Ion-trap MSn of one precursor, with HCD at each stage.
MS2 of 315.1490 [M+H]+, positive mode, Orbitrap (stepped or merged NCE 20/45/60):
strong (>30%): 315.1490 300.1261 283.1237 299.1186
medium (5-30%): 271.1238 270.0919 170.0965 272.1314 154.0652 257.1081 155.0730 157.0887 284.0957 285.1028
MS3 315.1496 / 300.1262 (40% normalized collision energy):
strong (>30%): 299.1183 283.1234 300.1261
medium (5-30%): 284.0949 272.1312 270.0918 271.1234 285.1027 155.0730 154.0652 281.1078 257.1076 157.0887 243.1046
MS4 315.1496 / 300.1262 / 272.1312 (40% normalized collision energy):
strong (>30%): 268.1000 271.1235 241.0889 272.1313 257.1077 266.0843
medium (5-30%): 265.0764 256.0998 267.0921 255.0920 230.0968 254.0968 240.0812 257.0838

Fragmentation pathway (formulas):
C21H19N2O+, minus CH3 gives C20H16N2O+, minus CO gives C19H16N2+
Formula: C21H18N2O. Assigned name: MAZ51. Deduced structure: c1cccc2c1C(=Cc1ccc(N(C)C)c3ccccc13)C(=O)N2.
